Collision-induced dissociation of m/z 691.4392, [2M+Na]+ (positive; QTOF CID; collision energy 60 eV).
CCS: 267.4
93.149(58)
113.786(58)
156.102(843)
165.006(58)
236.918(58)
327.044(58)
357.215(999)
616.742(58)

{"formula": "C19H30N2O3", "fragments": "357.215 C19H30N2NaO3+, 156.102 C8H14NO2+", "groups": "alcohol, urea, benzene ring", "smiles": "CC(O)CN(C(=O)NC1CCC(c2ccccc2)CC1)C(C)CO"}
